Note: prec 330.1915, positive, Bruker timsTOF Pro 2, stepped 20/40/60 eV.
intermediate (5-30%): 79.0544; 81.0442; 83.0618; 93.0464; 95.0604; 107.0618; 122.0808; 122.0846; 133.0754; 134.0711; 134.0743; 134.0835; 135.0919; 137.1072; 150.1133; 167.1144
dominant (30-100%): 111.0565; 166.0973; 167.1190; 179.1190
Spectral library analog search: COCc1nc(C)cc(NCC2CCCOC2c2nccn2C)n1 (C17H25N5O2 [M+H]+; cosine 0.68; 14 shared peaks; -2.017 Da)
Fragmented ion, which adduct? [M+Na]+
How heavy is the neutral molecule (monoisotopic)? 307.2008
Candidate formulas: C12H26FN5O3 (+1.0 ppm), C14H30ClN3O2 (-1.2 ppm), C15H25N5O2 (+4.7 ppm), C10H23F2N9 (-7.1 ppm); 10 CHNOPSFCl formulas within 10 ppm
Which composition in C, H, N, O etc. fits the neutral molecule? C15H25N5O2
Annotate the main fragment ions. 179.1190 C10H15N2O+, 167.1190 C9H15N2O+, 150.1133 C7H15N2Na+, 122.0846 C7H10N2+, 79.0544 C6H7+
Loss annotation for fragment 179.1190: C5H10N3NaO
Q: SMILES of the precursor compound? O=C(CCn1cncn1)N1CCC(CN2CCOCC2)CC1
Library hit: 1-{4-[(morpholin-4-yl)methyl]piperidin-1-yl}-3-(1H-1,2,4-triazol-1-yl)propan-1-one
